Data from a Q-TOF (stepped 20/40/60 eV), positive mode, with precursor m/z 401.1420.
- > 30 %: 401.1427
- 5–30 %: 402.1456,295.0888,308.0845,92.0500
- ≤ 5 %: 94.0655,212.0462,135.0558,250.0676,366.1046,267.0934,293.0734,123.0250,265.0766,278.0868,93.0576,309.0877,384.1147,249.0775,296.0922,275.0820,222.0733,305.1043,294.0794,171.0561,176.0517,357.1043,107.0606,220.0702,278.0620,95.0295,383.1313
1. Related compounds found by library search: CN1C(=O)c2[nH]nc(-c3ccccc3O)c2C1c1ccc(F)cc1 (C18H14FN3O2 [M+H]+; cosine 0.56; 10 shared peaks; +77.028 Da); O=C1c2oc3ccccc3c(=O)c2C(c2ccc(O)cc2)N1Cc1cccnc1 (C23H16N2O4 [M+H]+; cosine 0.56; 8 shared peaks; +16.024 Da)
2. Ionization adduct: [M+H]+
3. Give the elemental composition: C23H17FN4O2
4. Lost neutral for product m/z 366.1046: H5NO
5. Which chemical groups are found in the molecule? lactam; phenol; benzene ring; pyridine; pyrazole; aryl fluoride
6. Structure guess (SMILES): O=C1c2[nH]nc(-c3ccccc3O)c2C(c2ccc(F)cc2)N1Cc1cccnc1
